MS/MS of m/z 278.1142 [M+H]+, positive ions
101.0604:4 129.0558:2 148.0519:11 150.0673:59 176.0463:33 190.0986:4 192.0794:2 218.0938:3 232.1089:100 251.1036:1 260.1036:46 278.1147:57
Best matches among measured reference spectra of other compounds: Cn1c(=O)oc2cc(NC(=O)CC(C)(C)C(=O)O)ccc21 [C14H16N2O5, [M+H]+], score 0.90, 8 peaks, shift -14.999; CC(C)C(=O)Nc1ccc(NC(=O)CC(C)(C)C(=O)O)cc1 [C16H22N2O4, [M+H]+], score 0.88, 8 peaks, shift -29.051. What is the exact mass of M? 277.1063. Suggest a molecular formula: C13H15N3O4. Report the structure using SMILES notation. Cc1noc2ncc(NC(=O)CC(C)CC(=O)O)cc12. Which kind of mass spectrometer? Bruker timsTOF Pro 2. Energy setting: 20 eV. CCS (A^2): 164.8.
